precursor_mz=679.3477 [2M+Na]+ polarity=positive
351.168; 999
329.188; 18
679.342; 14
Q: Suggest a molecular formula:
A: C19H24N2O3
Q: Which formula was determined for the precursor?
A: C38H48N4NaO6+
Q: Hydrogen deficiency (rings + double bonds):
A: 9
Q: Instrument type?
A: Bruker timsTOF Pro 2
Q: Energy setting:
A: 20 eV
Q: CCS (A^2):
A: 257.5
